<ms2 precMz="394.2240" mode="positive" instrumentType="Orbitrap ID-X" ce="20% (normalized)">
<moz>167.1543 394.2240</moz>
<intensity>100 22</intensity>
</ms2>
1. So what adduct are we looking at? [M+H]+
2. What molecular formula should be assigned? C22H27N5O2
3. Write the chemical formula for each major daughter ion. 167.1543 C10H19N2+
4. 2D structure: Cc1onc(-c2ccccc2)c1-c1nnc(CN2CCN(C3CCCC3)CC2)o1
